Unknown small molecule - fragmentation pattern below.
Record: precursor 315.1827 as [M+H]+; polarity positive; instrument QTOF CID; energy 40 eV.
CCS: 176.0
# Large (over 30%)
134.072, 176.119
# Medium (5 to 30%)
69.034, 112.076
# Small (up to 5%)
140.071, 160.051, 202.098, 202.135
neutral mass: 314.1743
precursor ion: C17H23N4O2+
formula: C17H22N4O2
rdbe: 9
groups: amide, lactam, benzene ring, imidazole
smiles: CCCn1c(NC(=O)C2CC(C)CC(=O)N2)nc2ccccc21
